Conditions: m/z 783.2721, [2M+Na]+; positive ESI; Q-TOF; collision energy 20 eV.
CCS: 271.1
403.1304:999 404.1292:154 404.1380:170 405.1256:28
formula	C18H24N2O5S
